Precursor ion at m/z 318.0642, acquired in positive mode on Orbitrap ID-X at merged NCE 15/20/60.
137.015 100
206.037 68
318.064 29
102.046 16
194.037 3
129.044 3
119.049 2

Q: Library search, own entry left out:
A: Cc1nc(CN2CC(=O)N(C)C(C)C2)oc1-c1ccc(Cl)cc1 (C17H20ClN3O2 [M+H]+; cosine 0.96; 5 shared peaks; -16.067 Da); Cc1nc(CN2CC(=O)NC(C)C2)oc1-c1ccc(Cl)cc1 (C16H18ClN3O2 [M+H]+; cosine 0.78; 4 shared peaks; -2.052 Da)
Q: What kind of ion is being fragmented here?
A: [M+H]+
Q: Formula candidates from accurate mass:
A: C15H12ClN3O3 (+0.6 ppm), C9H13F2NO9 (+3.4 ppm), C12H19Cl2F2NS (-4.4 ppm); 31 CHNOPSFCl formulas within 5 ppm
Q: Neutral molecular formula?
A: C15H12ClN3O3
Q: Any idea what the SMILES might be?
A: Cc1nc(CNC(=O)c2cnco2)oc1-c1ccc(Cl)cc1
